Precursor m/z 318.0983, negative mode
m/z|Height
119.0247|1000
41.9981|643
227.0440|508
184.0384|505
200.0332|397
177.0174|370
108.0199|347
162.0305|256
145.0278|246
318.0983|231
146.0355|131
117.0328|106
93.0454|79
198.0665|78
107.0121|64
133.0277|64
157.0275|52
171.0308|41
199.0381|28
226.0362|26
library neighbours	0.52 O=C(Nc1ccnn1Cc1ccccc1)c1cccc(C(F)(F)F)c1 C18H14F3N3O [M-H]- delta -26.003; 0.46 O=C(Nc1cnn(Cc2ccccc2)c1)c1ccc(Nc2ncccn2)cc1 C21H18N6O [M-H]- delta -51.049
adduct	[M-H]-
formula	C17H13N5O2
fragments	227.0440 C10H5N5O2-, 162.0305 C7H4N3O2-, 41.9981 CNO-
groups	benzene ring; pyridine; pyrazole; pyrimidine
smiles	O=c1nc(Oc2cnn(Cc3ccccc3)c2)[nH]c2cnccc12
instrument	Orbitrap ID-X
collision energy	NCE 45
